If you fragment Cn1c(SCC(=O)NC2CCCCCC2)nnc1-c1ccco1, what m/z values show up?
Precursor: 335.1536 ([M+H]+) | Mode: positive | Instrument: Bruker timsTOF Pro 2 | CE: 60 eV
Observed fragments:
> 30 %: 94.0289, 108.0447
5–30 %: 93.0211, 95.0129, 121.0401, 150.0665 [C7H8N3O+], 180.0229 [C7H6N3OS+], 181.0310, 182.0378 [C7H8N3OS+]
≤ 5 %: 81.0335 [C5H5O+], 90.0010 [C2H4NOS+], 122.0713 [C6H8N3+], 149.0350
